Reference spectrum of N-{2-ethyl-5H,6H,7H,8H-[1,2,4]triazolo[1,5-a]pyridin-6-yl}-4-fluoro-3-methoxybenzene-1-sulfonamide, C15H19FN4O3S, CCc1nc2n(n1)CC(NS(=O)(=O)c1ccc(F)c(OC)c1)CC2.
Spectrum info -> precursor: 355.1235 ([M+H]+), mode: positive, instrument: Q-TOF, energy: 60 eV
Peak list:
**Large [> 30 %]** 111.080	124.088	138.103
**Medium [5–30 %]** 150.103	95.030	125.040	165.115	148.088	96.056	110.017	137.083	136.088	151.100	135.079	77.039	126.103
Collision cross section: 182.3
